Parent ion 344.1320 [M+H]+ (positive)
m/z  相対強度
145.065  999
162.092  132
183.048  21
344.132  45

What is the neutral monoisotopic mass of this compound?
343.1242
Based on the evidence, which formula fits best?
C19H21NO3S
How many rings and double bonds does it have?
10
Proposed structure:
CS(=O)(=O)CC(NC(=O)c1ccc2c(c1)CCC2)c1ccccc1
MS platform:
Bruker timsTOF Pro 2
Collision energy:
20 eV
CCS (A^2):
183.7
